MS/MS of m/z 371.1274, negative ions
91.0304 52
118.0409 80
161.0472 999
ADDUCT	[M-H]-
NEUTRAL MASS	372.1335
FORMULA	C20H16N6O2
FRAGMENTS	161.0472 C7H5N4O-; 118.0409 C6H4N3-
SMILES	Cc1ccc(-c2ccncc2)cc1NC(=O)c1ccnc2c(C(N)=O)cnn12
INSTRUMENT	Bruker timsTOF Pro 2
COLLISION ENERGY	40 eV
CCS	196.0
